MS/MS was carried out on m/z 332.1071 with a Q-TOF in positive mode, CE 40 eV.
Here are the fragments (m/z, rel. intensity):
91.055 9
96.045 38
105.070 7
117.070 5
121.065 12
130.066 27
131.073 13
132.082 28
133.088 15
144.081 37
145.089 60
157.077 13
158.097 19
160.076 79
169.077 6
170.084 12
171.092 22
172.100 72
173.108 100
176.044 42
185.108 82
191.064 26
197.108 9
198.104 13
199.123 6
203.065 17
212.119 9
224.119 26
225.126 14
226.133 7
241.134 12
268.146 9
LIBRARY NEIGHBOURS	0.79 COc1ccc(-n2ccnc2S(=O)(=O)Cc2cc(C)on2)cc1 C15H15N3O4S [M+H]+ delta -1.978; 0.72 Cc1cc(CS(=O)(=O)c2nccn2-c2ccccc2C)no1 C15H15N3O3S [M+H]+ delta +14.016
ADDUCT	[M+H]+
FORMULA	C16H17N3O3S
PRECURSOR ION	C16H18N3O3S+
FRAGMENTS	203.065 C11H11N2S+; 191.064 C10H11N2S+; 173.108 C11H13N2+; 172.100 C11H12N2+; 171.092 C11H11N2+; 157.077 C10H9N2+; 96.045 C5H6NO+; 91.055 C7H7+
SMILES	Cc1cc(C)cc(-n2ccnc2S(=O)(=O)Cc2cc(C)on2)c1
